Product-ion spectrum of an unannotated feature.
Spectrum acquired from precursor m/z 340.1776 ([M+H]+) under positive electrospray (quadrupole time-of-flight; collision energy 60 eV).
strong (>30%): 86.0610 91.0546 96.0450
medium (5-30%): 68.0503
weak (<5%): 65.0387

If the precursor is [M+H]+, then M = 340.1776 - 1.0073 = 339.1703 Da.
formula_candidates=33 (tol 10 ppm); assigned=C18H21N5O2; error=+2.4 ppm; rdbe=11
Assigned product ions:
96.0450 C5H6NO+, loss of C13H16N4O
91.0546 C7H7+, loss of C11H15N5O2; benzyl/tropylium
86.0610 C4H8NO+, loss of C14H14N4O
68.0503 C4H6N+, loss of C14H16N4O2
Interpreted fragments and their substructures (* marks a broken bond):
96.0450 *Cc1cnoc1C
91.0546 *Cc1ccccc1
86.0610 *C1COCCN1*
It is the C18H21N5O2 compound drawn as Cc1oncc1CN1CCOCC1c1ncnn1Cc1ccccc1.
Closely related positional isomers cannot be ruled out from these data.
